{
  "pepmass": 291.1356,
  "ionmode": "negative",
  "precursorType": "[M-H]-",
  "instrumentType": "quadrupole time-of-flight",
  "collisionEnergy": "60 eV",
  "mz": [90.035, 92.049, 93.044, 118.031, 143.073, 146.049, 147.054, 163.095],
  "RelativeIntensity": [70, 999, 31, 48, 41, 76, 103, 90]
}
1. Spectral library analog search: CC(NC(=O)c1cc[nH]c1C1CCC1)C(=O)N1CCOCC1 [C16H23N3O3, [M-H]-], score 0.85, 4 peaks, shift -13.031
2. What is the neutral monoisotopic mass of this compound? 292.1423
3. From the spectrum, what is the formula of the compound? C15H20N2O4
4. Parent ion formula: C15H19N2O4-
5. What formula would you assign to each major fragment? 146.049 C8H6N2O-; 118.031 C7H4NO-; 92.049 C6H6N-; 90.035 C6H4N-
6. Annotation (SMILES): CCN(CC1CCCO1)C(=O)c1ccc(C(=O)O)c(C)n1
